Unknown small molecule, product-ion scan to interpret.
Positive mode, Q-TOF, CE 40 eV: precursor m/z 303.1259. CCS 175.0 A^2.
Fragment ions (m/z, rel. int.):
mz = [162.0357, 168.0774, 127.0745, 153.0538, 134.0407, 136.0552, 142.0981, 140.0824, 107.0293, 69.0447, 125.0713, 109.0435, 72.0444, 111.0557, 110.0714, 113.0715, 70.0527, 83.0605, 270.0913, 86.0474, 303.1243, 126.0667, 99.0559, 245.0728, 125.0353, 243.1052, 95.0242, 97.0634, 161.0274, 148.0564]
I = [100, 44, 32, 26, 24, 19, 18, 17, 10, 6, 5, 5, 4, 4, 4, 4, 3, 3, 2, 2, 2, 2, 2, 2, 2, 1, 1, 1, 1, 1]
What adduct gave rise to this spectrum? [M+H]+
neutral_monoisotopic_mass: 302.1179
Precursor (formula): C15H16FN4O2+
Ion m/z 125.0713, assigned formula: C6H9N2O+
Neutral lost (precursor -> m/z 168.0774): C8H6FN
Formula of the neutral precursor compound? C15H15FN4O2
Structure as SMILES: COc1c(NC(=O)c2cc3c(F)cccc3[nH]2)c(C)nn1C
What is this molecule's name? 4-fluoro-N-(5-methoxy-1,3-dimethyl-1H-pyrazol-4-yl)-1H-indole-2-carboxamide
